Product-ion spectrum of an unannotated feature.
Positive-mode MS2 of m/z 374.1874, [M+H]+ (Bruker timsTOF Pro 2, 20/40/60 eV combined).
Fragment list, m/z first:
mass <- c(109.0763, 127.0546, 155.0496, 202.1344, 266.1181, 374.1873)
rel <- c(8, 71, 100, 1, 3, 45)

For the [M+H]+ case the neutral comes to 374.1874 - 1.0073 = 373.1801 Da.
67 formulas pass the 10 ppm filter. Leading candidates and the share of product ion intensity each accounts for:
C20H24FN3O3 -0.1 ppm, 100%
C21H28NO3P -1.5 ppm, 95%
C14H25FN7O2P +2.6 ppm, 100%
C23H23N3O2 +2.9 ppm, 100%
Parsimony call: C23H23N3O2 (+2.9 ppm, RDBE 14) beats C20H24FN3O3, which covers the fragments equally but needs more heteroatom kinds.
With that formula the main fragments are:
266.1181 C17H16NO2+, loss of C6H8N2
155.0496 C11H7O+, loss of C12H17N3O
127.0546 C10H7+, loss of C13H17N3O2
109.0763 C6H9N2+, loss of C17H15NO2
Substructure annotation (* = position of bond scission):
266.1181 *C(=O)C1CCCN(C(=O)c2cccc3ccccc23)C1
155.0496 *C(=O)c1cccc2ccccc12
127.0546 *c1cccc2ccccc12
109.0763 *Nc1ncccc1C
Correct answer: N(C(=O)C1CCCN(C(=O)c2cccc3ccccc23)C1)c1ncccc1C with formula C23H23N3O2
